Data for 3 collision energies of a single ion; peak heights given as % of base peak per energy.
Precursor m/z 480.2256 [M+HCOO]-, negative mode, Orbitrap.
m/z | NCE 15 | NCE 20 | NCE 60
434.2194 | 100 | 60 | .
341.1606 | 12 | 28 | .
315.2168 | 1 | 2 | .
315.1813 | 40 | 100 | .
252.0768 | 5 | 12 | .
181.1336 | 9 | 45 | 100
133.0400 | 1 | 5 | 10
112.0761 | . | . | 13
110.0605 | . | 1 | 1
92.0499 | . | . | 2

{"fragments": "434.2194 C24H28N5O3-; 341.1606 C18H21N4O3-; 315.1813 C17H23N4O2-; 252.0768 C14H10N3O2-; 112.0761 C6H10NO-", "formula": "C24H29N5O3", "smiles": "O=C(Nc1ccccc1)Nc1ccc(NC(=O)N2CCCC(C(=O)NCC3CC3)C2)cc1", "name": "N3-(CYCLOPROPYLMETHYL)-N1-{4-[(PHENYLCARBAMOYL)AMINO]PHENYL}PIPERIDINE-1,3-DICARBOXAMIDE"}
